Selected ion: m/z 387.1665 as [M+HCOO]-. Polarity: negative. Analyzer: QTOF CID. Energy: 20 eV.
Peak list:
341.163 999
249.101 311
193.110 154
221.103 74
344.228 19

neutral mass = 342.1692
candidate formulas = C15H28F2O4S (+1.9 ppm), C18H22N4O3 (-2.6 ppm), C11H22N10OS (-4.6 ppm), C12H28FN4O2PS (+8.3 ppm); 50 CHNOPSFCl formulas within 10 ppm
formula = C18H22N4O3
fragments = 341.163 C18H21N4O3-; 249.101 C11H13N4O3-; 193.110 C9H13N4O-
smiles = Cn1cc(C2CN(C(=O)COCc3ccccc3)CC2C(N)=O)cn1
name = (3R,4S)-1-[2-(benzyloxy)acetyl]-4-(1-methyl-1H-pyrazol-4-yl)pyrrolidine-3-carboxamide
